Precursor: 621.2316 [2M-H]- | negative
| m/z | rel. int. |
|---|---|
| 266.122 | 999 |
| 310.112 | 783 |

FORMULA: C15H21NO4S
FRAGMENTS: 310.112 C15H20NO4S-, 266.122 C14H20NO2S-
SMILES: CC(C)c1ccc(S(=O)(=O)N2CCCC(C(=O)O)C2)cc1
INSTRUMENT: Bruker timsTOF Pro 2
COLLISION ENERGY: 40 eV
CCS: 236.7
